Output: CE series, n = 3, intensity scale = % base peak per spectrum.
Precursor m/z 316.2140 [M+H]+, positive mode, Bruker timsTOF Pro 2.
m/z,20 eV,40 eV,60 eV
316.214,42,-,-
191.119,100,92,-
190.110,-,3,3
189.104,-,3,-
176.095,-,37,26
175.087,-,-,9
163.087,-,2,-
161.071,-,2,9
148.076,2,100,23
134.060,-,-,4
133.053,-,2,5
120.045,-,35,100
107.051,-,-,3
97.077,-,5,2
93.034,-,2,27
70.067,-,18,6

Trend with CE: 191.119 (C11H15N2O+) dominant early, 120.045 (C7H6NO+) dominant late.
Anyone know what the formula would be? C17H25N5O
Can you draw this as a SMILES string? CC(C)c1nnc(CN2CCN(c3ccc(O)cc3)CC2)n1C
